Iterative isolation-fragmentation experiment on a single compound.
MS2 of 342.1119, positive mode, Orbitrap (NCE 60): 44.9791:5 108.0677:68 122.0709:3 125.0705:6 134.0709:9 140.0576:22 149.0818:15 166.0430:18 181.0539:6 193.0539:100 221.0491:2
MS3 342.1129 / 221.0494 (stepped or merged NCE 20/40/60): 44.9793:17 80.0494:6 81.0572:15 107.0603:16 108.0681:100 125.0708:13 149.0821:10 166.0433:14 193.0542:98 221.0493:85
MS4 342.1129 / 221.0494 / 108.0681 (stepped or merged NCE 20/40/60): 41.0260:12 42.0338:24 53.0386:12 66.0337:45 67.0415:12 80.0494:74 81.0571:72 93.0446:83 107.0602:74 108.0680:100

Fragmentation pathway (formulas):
C15H16N7OS+, minus C6H7N3 gives C9H9N4OS+
adduct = [M+H]+
formula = C15H15N7OS
smiles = C(=NNC(=O)CSc1nc2nc(C)cc(C)n2n1)c1cccnc1
name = 2-[(5,7-dimethyl[1,2,4]triazolo[1,5-a]pyrimidin-2-yl)sulfanyl]-N'-(3-pyridinylmethylene)acetohydrazide
